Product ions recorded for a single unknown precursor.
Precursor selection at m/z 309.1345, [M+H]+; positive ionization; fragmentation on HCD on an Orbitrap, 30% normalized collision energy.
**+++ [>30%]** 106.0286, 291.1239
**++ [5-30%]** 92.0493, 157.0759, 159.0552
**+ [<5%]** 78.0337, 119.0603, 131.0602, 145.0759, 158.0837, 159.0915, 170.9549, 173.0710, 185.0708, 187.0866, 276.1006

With [M+H]+ as the ion type, we get M = 309.1345 - 1.0073 = 308.1272.
The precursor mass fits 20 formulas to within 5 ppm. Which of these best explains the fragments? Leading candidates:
C17H16N4O2 -0.3 ppm, 99%
C8H18FN8O2P -0.7 ppm, 98%
C12H16F4N4O +3.9 ppm, 55%
C14H17FN4O3 -4.0 ppm, 69%
C10H13FN10O +4.7 ppm, 69%
Fragment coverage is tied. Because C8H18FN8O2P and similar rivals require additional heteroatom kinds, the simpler C17H16N4O2 is chosen (-0.3 ppm; RDBE 12).
Peak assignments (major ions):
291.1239 C17H15N4O+, loss of water (H2O)
173.0710 C10H9N2O+, loss of C7H8N2O
159.0915 C10H11N2+, loss of C7H6N2O2
157.0759 C10H9N2+, loss of C7H8N2O2
106.0286 C6H4NO+, loss of C11H13N3O
Substructure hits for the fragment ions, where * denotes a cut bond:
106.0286 *C(=O)c1cccnc1
Name: nifenazone; Formula: C17H16N4O2; SMILES: Cc1c(NC(=O)c2cccnc2)c(=O)n(-c2ccccc2)n1C
